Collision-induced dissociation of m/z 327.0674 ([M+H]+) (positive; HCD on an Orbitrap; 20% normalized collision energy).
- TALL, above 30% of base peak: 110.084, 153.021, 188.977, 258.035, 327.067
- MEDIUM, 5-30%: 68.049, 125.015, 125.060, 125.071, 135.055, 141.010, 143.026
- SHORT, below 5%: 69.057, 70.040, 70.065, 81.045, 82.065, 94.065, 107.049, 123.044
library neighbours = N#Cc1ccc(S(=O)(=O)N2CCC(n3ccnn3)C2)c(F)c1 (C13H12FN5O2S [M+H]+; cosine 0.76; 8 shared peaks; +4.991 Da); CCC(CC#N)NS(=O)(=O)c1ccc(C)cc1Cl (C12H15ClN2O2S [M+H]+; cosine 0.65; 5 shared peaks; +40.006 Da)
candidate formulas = C19H15FS2 (+0.6 ppm), C13H15ClN4O2S (-0.9 ppm), C8H16Cl2N8S (+1.7 ppm), C10H16ClFN4O3S (-4.4 ppm); 50 CHNOPSFCl formulas within 5 ppm
formula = C13H15ClN4O2S
smiles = Cc1ccc(Cl)cc1S(=O)(=O)N1CCC(n2ccnn2)C1
